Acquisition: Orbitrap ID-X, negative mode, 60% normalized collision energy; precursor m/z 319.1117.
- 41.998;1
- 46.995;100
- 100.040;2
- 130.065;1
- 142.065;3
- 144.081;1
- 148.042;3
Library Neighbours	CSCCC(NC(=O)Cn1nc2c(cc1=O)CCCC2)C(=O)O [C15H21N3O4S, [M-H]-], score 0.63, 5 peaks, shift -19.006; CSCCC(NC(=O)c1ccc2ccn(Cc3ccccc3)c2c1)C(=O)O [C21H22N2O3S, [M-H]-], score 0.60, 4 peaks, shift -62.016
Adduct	[M-H]-
Neutral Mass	320.1195
Formula	C16H20N2O3S
Smiles	CSCCC(NC(=O)Cc1c(C)[nH]c2ccccc12)C(=O)O
